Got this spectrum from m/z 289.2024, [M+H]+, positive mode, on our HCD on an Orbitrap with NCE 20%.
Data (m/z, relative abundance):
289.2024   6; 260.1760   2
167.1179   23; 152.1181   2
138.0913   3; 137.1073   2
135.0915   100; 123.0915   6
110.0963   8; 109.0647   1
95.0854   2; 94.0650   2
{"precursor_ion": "C16H25N4O+", "formula": "C16H24N4O", "rdbe": "7", "smiles": "Cn1ncc(C2CC2)c1CNC(=O)C1NCC12CCCC2"}
